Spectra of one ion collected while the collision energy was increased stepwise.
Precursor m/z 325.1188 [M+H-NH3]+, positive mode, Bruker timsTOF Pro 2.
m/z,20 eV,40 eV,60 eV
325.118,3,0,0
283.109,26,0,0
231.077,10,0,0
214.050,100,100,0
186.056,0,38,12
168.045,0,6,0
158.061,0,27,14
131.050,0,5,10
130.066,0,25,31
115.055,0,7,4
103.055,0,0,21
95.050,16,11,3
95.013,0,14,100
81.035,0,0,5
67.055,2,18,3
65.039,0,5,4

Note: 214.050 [C12H8NO3+] is the top peak at low CE, replaced by 95.013 [C5H3O2+] once the energy is high.
What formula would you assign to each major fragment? 283.109 C16H15N2O3+, 231.077 C12H11N2O3+, 214.050 C12H8NO3+, 186.056 C11H8NO2+, 158.061 C10H8NO+, 95.050 C6H7O+, 95.013 C5H3O2+, 67.055 C5H7+
Assigned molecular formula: C18H19N3O4
Write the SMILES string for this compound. NC(=O)CC(NC(=O)c1cccc(NC(=O)c2ccco2)c1)C1CC1
